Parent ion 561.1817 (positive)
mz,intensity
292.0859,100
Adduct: [2M+Na]+
Formula: C15H12FN3O
Rdbe: 11
Instrument: Bruker timsTOF Pro 2
Collision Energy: stepped 20/40/60 eV
Ccs: 212.7
